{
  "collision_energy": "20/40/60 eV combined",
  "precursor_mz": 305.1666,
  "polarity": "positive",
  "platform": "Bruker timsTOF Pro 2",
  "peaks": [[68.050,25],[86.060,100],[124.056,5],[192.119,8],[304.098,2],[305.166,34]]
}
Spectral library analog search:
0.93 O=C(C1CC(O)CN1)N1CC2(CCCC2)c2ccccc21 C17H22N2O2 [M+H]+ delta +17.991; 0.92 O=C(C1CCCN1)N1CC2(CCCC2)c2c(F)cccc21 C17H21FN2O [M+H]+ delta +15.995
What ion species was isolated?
[M+H]+
What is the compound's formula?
C17H21FN2O2
Write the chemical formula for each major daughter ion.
192.119 C12H15FN+, 124.056 C7H7FN+, 86.060 C4H8NO+, 68.050 C4H6N+
2D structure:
O=C(C1CC(O)CN1)N1CC2(CCCC2)c2c(F)cccc21
